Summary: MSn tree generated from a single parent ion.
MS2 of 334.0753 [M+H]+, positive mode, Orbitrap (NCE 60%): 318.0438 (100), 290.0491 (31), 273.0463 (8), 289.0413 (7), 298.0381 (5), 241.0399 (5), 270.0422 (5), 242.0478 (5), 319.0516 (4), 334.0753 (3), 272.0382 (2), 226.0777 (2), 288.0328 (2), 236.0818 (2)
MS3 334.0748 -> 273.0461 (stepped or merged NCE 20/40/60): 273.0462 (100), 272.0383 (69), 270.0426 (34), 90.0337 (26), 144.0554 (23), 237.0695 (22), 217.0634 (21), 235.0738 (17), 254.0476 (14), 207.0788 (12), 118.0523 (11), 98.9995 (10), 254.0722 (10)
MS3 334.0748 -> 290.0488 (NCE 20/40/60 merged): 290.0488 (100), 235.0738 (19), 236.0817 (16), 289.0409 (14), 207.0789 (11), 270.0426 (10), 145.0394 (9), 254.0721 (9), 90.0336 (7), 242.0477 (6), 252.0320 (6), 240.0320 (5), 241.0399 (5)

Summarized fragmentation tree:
C16H14ClFN3O2+ -(C2H5O2)-> C14H9ClFN3+
C16H14ClFN3O2+ -(C2H4O)-> C14H10ClFN3O+
{"formula": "C16H13ClFN3O2", "class": "Diazanaphthalenes / Benzodiazines", "smiles": "COc1cc2ncnc(Nc3ccc(Cl)cc3F)c2cc1OC"}
